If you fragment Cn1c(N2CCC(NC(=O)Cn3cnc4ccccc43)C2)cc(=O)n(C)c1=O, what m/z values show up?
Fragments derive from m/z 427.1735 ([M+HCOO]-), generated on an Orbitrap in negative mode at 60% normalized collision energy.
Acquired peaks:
strong (>30%): 131.0609 41.9981 117.0453 154.0615
medium (5-30%): 223.1193 147.0558 97.0402 178.0615 129.0453 92.0501 180.0770 82.0293
weak (<5%): 102.0344 139.0508 214.0980 163.0379 96.0450 123.0559 175.0509 166.0982
